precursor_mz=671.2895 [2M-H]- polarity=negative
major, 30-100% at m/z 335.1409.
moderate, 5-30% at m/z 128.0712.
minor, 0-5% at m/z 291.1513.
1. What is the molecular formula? C17H21FN2O4
2. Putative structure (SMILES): Cc1cc(F)ccc1C(=O)N(C)CC(=O)N1CCC(C(=O)O)CC1
3. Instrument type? Bruker timsTOF Pro 2
4. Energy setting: 40 eV
5. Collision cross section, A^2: 262.2
